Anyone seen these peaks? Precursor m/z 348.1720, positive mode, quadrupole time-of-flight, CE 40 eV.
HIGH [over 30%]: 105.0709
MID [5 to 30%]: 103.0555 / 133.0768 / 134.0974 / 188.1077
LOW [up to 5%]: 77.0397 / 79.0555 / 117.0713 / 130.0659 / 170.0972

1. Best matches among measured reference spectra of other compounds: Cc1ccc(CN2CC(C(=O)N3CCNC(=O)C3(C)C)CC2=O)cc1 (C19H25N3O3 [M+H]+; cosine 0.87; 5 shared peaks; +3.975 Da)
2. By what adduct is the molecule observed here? [M+H]+
3. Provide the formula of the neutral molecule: C21H21N3O2
4. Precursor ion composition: C21H22N3O2+
5. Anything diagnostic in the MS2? 77.0397 = phenyl
6. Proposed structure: C(Cc1ccccc1)N1CC(c2nc(-c3ccc(C)cc3)no2)CC1=O
